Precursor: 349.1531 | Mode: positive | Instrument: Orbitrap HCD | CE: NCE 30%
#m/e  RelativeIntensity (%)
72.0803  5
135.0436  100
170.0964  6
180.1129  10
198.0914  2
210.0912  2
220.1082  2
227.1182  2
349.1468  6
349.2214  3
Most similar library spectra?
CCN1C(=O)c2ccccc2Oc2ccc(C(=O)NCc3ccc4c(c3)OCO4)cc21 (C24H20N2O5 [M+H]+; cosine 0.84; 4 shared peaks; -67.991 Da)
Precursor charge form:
[M+H]+
Proposed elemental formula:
C21H20N2O3
Do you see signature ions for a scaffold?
135.0436 = methylenedioxybenzyl or methoxybenzoyl
Name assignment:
N-[(2H-1,3-BENZODIOXOL-5-YL)METHYL]-2-[1-(4-METHYLPHENYL)-1H-PYRROL-2-YL]ACETAMIDE
2D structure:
Cc1ccc(-n2cccc2CC(=O)NCc2ccc3c(c2)OCO3)cc1
